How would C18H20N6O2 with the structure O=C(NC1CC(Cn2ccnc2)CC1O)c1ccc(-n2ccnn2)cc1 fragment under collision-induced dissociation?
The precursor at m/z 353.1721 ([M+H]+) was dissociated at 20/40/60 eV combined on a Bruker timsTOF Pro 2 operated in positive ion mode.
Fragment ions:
mz	norm. int.	annotation
69.045	47	C3H5N2+
81.045	932	C4H5N2+
89.039	182	C7H5+
95.061	64	C5H7N2+
97.065	53	C6H9O+
104.025	118
116.050	335	C8H6N+
118.065	72	C8H8N+
137.108	292	C8H13N2+
144.045	1000	C9H6NO+
161.071	130	C9H9N2O+
257.130	290
285.135	63	C15H17N4O2+
325.165	108
353.172	489	C18H21N6O2+
Ion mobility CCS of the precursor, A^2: 194.2
